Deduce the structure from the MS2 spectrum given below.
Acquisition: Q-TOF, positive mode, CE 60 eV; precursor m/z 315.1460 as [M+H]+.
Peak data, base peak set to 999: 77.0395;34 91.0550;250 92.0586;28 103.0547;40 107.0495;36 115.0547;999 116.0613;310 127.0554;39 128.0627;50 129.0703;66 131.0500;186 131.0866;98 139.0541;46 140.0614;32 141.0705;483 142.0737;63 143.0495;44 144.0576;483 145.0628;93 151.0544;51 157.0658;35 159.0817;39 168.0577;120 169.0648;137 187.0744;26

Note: [M+H]+ assumed; M = 315.1460 - 1.0073 = 314.1387 Da.
My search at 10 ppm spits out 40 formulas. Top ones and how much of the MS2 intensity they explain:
C16H18N4O3 +2.7 ppm, 100%
C10H19N8O2P +5.9 ppm, 100%
C9H15FN10O2 +7.6 ppm, 100%
C11H16F2N8O -8.9 ppm, 99%
Coverage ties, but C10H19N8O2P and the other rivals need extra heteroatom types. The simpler C16H18N4O3 is right (+2.7 ppm; RDBE 10).
Assigned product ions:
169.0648 C12H9O+, loss of C4H10N4O2
144.0576 C8H6N3+, loss of C8H13NO3
141.0705 C11H9+, loss of C5H10N4O3
131.0866 C10H11+, loss of C6H8N4O3
131.0500 C9H7O+, loss of C7H12N4O2
115.0547 C9H7+, loss of C7H12N4O3
91.0550 C7H7+, loss of C9H12N4O3
Record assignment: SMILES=Nc1noc(CCNC(=O)C2CC23CCOc2ccccc23)n1; formula=C16H18N4O3
